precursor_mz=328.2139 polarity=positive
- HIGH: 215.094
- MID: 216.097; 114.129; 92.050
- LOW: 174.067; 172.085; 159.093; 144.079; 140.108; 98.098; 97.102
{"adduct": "[M+H]+", "neutral_mass": "327.2059", "candidate_formulas": "C18H25N5O (+2.2 ppm), C12H27F2N5O3 (-4.8 ppm), C13H31FN3O3P (-6.4 ppm); 17 CHNOPSFCl formulas within 10 ppm", "formula": "C18H25N5O", "groups": "urea, pyridine, pyrrolidine, pyrazole", "name": "2,2,4-trimethyl-N-[3-methyl-1-(4-methylpyridin-2-yl)-1H-pyrazol-5-yl]pyrrolidine-1-carboxamide", "smiles": "Cc1ccnc(-n2nc(C)cc2NC(=O)N2CC(C)CC2(C)C)c1", "instrument": "Bruker timsTOF Pro 2", "collision_energy": "stepped 20/40/60 eV", "ccs": "182.9"}
